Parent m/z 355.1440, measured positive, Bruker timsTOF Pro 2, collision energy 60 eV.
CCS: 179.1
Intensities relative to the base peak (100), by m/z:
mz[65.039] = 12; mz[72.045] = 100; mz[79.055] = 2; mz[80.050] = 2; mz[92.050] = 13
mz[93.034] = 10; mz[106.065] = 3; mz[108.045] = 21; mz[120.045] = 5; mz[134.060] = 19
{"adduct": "[M+H]+", "formula": "C15H22N4O4S", "groups": "amide, sulfonamide, urea, benzene ring, piperazine", "smiles": "CC(=O)Nc1ccc(S(=O)(=O)N2CCN(C(=O)N(C)C)CC2)cc1"}
